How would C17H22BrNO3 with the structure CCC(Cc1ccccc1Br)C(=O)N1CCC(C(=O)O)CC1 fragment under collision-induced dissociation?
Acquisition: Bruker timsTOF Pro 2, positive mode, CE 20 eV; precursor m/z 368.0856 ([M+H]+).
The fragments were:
# mass/charge,I(rel),label
112.076,0.094,C6H10NO+
130.087,0.947,C6H12NO2+
168.965,0.494,C7H6Br+
211.012,0.517,C10H12Br+
239.007,0.066,C11H12BrO+
368.086,1.000,C17H23BrNO3+
